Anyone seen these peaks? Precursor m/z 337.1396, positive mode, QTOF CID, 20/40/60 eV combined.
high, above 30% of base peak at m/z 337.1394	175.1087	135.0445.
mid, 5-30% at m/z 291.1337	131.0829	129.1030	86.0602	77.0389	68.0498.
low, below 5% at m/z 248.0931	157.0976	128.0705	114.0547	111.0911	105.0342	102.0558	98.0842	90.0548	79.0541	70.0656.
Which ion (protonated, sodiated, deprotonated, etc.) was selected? [M+H]+. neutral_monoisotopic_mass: 336.1321. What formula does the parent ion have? C16H21N2O6+. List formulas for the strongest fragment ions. 291.1337 C15H19N2O4+; 175.1087 C7H15N2O3+; 135.0445 C8H7O2+; 77.0389 C6H5+; 68.0498 C4H6N+. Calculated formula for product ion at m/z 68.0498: C4H6N+. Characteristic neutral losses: CH2O2 (formic acid (or H2O + CO)) to 291.1337. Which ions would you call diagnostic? 135.0445 = methylenedioxybenzyl or methoxybenzoyl, 77.0389 = phenyl. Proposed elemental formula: C16H20N2O6. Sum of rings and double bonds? 8. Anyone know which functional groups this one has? carboxylic acid, amide, alcohol, tertiary amine, benzene ring, pyrrolidine. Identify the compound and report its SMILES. CN(CC(=O)O)C1CN(C(=O)Cc2ccc3c(c2)OCO3)CC1O.
